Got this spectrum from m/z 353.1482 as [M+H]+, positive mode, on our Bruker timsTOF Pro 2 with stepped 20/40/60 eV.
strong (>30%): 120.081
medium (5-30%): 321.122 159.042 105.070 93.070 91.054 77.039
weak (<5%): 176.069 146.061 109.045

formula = C18H19F3N2O2
smiles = C(NC(=O)NCc1cccc(C(F)(F)F)c1)c1ccccc1COC
name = 3-{[2-(methoxymethyl)phenyl]methyl}-1-{[3-(trifluoromethyl)phenyl]methyl}urea
